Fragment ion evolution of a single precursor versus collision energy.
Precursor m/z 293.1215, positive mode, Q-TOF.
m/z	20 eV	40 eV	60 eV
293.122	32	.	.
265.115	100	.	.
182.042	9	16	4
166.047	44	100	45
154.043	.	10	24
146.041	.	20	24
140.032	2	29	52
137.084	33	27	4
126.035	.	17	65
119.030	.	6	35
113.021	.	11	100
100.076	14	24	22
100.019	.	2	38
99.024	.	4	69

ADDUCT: [M+H]+
FRAGMENTS: 113.021 C6H3F2+, 100.076 C5H10NO+
FORMULA: C14H14F2N4O
SMILES: n1nn(-c2cccc(F)c2F)cc1CN1CCCCC1=O
